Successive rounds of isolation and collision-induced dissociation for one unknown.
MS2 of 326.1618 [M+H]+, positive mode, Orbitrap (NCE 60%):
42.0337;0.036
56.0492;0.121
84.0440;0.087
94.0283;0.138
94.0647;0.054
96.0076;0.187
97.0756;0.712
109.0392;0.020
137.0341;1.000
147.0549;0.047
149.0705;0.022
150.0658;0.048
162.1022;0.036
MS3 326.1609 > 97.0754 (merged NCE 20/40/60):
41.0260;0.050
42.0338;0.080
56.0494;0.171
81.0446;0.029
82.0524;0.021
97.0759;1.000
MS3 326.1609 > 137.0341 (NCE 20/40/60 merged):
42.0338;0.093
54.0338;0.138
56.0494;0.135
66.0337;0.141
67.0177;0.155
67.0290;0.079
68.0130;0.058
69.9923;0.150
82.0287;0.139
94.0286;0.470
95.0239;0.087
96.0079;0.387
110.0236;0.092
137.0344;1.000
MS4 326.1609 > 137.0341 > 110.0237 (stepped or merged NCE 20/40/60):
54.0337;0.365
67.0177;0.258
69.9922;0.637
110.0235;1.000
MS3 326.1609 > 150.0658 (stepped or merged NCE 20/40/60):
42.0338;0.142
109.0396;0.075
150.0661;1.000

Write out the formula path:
C17H20N5O2+ -(C12H11N3O2)-> C5H9N2+
C17H20N5O2+ -(C11H15N3)-> C6H5N2O2+ -(CHN)-> C5H4NO2+
C17H20N5O2+ -(C10H12N2O)-> C7H8N3O+
1. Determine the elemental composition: C17H19N5O2
2. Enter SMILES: CC1=C(C(=O)Nc2ccccc2)C(c2cn(C)nc2C)NC(=O)N1
